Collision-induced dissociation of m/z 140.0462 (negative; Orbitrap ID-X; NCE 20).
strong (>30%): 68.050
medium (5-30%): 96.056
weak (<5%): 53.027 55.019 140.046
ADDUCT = [M-H]-
CANDIDATE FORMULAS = C5H7N3O2 (-2.5 ppm)
FORMULA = C5H7N3O2
PRECURSOR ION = C5H6N3O2-
FRAGMENTS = 96.056 C4H6N3-
SMILES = Cc1nnn(C)c1C(=O)O
